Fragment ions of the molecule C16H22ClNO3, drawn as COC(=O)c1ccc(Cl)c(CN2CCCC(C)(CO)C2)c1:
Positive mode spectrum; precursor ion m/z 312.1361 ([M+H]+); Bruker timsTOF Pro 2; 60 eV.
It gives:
Mass  RA  Ion
89.0389  0.31  C7H5+
124.0078  0.15  C7H5Cl+
125.0160  1.00  C7H6Cl+
153.0109  0.74  C8H6ClO+
183.0216  0.27  C9H8ClO2+
